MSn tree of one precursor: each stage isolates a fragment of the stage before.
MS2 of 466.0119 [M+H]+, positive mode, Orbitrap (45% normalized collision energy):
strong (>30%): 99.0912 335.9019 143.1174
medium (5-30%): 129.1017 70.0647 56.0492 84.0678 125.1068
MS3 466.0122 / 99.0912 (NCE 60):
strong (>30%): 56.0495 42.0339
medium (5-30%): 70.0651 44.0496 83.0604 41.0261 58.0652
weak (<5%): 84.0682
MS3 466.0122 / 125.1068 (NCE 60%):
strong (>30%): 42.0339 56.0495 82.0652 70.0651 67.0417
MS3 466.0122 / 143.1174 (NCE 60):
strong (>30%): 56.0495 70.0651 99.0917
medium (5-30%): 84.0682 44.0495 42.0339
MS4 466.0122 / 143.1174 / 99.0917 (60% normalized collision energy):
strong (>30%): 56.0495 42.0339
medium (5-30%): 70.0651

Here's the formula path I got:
C19H22Br2N3O+, minus C14H11Br2NO gives C5H11N2+
C19H22Br2N3O+, minus C12H9Br2NO gives C7H13N2+
C19H22Br2N3O+, minus C12H7Br2N gives C7H15N2O+, minus C2H4O gives C5H11N2+
formula	C19H21Br2N3O
class	Benzenoids > Benzene and substituted derivatives > Biphenyls and derivatives
smiles	OC(CN1CCNCC1)Cn1c2ccc(Br)cc2c2cc(Br)ccc21
